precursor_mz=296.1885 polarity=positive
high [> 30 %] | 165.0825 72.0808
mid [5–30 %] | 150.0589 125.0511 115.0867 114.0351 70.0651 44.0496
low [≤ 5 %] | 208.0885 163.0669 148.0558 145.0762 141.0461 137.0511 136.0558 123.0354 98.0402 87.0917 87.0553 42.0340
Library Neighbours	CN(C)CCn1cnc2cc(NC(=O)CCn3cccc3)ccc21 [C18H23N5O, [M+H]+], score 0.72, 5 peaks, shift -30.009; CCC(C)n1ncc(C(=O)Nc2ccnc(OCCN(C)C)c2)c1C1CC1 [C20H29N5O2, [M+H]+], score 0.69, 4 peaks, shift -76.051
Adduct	[M+H]+
Formula	C14H22FN5O
Fragments	165.0825 C9H10FN2+; 163.0669 C9H8FN2+; 150.0589 C8H7FN2+; 125.0511 C6H6FN2+; 115.0867 C5H11N2O+; 72.0808 C4H10N+; 70.0651 C4H8N+; 44.0496 C2H6N+
Diagnostic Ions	70.0651 = pyrrolinium (proline/pyrrolidine immonium)
Groups	tertiary amine; urea; pyridine; pyrrolidine; aryl fluoride
Smiles	CN(C)CCNC(=O)NC1CCN(c2ncccc2F)C1
Instrument	Orbitrap ID-X
Collision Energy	NCE 60%
